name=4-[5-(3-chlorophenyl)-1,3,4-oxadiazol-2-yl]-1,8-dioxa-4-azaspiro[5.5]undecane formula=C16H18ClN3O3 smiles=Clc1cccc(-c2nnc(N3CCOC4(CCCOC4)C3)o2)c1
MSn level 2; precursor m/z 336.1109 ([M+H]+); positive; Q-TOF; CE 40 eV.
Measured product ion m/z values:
mz[77.039] = 3 (C6H5+)
mz[79.055] = 7 (C6H7+)
mz[97.066] = 49 (C6H9O+)
mz[111.000] = 19 (C6H4Cl+)
mz[138.011] = 2
mz[138.995] = 3
mz[151.006] = 4 (C7H4ClN2+)
mz[151.088] = 2
mz[179.001] = 100 (C8H4ClN2O+)
mz[179.038] = 4
mz[180.034] = 3 (C8H7ClN3+)
mz[187.075] = 6
mz[222.044] = 32 (C10H9ClN3O+)
mz[240.054] = 3 (C10H11ClN3O2+)
mz[252.054] = 9 (C11H11ClN3O2+)
mz[336.112] = 17 (C16H19ClN3O3+)
CCS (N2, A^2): 177.8
